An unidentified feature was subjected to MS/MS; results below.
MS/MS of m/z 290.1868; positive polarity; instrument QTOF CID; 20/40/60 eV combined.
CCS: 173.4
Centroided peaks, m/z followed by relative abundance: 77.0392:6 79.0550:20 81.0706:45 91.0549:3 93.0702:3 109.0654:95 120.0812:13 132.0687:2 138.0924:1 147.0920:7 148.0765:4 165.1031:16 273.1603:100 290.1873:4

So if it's [M+H]+, the molecule itself is 290.1868 - 1.0073 = 289.1795 Da.
Within 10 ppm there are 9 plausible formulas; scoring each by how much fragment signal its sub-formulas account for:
C9H23N9S -0.7 ppm, 60%
C16H23N3O2 +1.7 ppm, 100%
C13H24FN3O3 -2.2 ppm, 84%
C11H24ClN7 +4.7 ppm, 60%
C9H20FN9O +7.1 ppm, 96%
C16H23N3O2 (+1.7 ppm, RDBE 7) gives the best fit to the product ions.
Formulas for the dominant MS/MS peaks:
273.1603 C16H21N2O2+, loss of ammonia (H3N)
165.1031 C9H13N2O+, loss of C7H11NO
147.0920 C9H11N2+, loss of C7H13NO2
120.0812 C8H10N+, loss of C8H14N2O2
109.0654 C7H9O+, loss of C9H15N3O
81.0706 C6H9+, loss of C10H15N3O2
79.0550 C6H7+, loss of C10H17N3O2
Portions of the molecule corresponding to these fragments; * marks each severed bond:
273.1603 *C(=O)C1CCCCC1NC(=O)c1ccc(C(C)C)cn1
165.1031 *NC(=O)c1ccc(C(C)C)cn1
120.0812 *c1ccc(C(C)C)cn1
109.0654 *C(=O)C1CCCCC1*
It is N-(2-carbamoylcyclohexyl)-5-(propan-2-yl)pyridine-2-carboxamide, C16H23N3O2; SMILES string CC(C)c1ccc(C(=O)NC2CCCCC2C(N)=O)nc1.
